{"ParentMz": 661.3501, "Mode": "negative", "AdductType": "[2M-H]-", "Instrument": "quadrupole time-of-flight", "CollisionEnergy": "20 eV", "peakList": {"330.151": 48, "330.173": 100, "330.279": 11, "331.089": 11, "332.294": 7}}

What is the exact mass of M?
331.1784
Which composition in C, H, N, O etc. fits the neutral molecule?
C19H25NO4
